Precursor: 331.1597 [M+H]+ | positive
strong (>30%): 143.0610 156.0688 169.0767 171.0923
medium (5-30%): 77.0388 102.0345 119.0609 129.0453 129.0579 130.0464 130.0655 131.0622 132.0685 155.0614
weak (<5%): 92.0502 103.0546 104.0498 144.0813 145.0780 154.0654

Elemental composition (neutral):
C17H22N4OS
Key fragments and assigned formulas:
171.0923 C11H11N2+; 169.0767 C11H9N2+; 156.0688 C10H8N2+; 143.0610 C9H7N2+; 131.0622 C5H11N2S+
Anyone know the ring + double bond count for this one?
9
SMILES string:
CSC1(CNC(=O)NCc2nc3ccccc3n2C2CC2)CC1
MS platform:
Bruker timsTOF Pro 2
Which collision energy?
60 eV
Collision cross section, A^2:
181.0
